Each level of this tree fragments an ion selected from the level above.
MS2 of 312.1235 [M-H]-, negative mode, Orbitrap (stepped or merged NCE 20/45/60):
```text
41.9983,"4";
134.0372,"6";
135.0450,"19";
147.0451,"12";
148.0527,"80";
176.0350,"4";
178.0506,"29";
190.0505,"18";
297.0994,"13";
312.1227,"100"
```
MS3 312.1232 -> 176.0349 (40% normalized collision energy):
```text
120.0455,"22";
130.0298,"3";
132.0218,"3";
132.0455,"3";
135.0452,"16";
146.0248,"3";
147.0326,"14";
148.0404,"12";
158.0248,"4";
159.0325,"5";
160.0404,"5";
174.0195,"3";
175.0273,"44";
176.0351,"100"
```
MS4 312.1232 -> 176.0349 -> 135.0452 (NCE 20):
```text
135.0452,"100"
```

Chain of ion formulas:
C18H18NO4- -(C9H12O)-> C9H6NO3-
- Molecular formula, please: C18H19NO4
- Which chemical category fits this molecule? Methoxyphenols
- Write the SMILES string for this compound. COc1cc(C=CC(=O)NCCc2ccc(O)cc2)ccc1O
- Give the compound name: N-trans-Feruloyltyramine
